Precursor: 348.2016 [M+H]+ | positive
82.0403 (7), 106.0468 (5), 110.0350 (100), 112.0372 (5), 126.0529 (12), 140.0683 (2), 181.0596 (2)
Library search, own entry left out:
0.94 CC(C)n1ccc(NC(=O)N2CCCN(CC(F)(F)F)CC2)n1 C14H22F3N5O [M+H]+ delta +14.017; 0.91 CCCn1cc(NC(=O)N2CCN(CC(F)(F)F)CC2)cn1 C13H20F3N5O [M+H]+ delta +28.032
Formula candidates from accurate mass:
C11H26N9O2P (-1.1 ppm), C15H24F3N5O (+3.0 ppm), C17H30FNO3S (+3.7 ppm), C17H25N5O3 (-4.1 ppm); 24 CHNOPSFCl formulas within 10 ppm
What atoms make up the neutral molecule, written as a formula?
C15H24F3N5O
MS2 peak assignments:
126.0529 C4H7F3N+; 112.0372 C3H5F3N+; 110.0350 C4H4N3O+; 106.0468 C4H6F2N+; 82.0403 C3H4N3+
What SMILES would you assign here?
CC1CN(CC(F)(F)F)CCN(C(=O)Nc2cnn(C(C)C)c2)C1
Instrument:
Bruker timsTOF Pro 2
Which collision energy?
60 eV
Collision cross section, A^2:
179.4
